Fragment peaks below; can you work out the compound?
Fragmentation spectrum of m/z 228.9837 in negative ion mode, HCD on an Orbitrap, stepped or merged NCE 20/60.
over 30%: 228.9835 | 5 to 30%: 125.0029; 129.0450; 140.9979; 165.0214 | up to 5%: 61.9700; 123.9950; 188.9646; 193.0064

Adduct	[M-H]-
Neutral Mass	229.9917
Neutral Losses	O2S (sulfur dioxide) to 165.0214
Formula	C8H7ClN2O2S
Class	Organoheterocyclic compounds > Thiadiazines > Benzothiadiazines
Groups	aniline nitrogen; sulfonamide; benzene ring; aryl chloride
Name	diazoxide
Smiles	CC1=NS(=O)(=O)c2cc(Cl)ccc2N1
